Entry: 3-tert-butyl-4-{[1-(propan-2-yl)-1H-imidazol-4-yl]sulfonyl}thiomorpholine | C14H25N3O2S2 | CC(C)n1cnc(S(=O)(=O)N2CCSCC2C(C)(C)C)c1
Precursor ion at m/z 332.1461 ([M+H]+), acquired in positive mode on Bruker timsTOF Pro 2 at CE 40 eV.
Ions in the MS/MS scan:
m/z 81.070 intensité 139 C6H9+
m/z 115.058 intensité 250 C6H11S+
m/z 130.992 intensité 298 C3H3N2O2S+
m/z 148.018 intensité 119
m/z 160.018 intensité 112
m/z 173.039 intensité 999
m/z 190.066 intensité 174
m/z 191.049 intensité 121
